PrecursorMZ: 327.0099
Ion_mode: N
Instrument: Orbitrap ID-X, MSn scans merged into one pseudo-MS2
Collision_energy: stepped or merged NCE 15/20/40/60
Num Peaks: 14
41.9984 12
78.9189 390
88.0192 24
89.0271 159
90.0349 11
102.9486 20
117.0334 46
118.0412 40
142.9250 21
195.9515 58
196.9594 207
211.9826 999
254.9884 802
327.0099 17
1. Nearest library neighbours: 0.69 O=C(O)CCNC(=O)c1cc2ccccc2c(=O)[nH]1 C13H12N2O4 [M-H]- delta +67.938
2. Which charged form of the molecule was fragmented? [M-H]-
3. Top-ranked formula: C11H13BrN4O3
4. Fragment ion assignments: 254.9884 C8H8BrN4O-, 78.9189 Br-
5. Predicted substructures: carboxylic acid; pyrazole; aryl bromide
6. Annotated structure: CC(C)c1nn2cnn(CCC(=O)O)c(=O)c2c1Br
